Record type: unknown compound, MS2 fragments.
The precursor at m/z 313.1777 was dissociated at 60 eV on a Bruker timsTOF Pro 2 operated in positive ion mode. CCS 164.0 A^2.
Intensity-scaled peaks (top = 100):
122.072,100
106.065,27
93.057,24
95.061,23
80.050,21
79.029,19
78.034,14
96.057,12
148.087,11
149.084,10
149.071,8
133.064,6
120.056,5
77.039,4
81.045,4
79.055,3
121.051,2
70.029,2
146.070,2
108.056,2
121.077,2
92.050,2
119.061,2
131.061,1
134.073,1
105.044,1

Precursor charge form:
[M+H]+
What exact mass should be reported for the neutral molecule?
312.1699
What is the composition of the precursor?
C16H21N6O+
Note: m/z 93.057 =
C6H7N+
Q: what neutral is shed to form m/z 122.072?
C10H13N3O
Which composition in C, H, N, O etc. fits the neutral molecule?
C16H20N6O
Which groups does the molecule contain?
aniline nitrogen, urea, pyridine, piperazine, pyrimidine
SMILES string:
N1(c2ncccn2)CCN(C(=O)NCCc2cccnc2)CC1
